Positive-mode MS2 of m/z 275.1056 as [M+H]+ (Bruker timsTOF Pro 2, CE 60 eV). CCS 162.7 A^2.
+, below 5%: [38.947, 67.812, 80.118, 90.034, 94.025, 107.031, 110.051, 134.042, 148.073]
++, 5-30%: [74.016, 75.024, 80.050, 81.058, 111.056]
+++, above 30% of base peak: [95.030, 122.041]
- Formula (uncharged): C12H11FN6O
- Assigned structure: CCc1nc(Cn2nnc(-c3cccc(F)c3)n2)no1
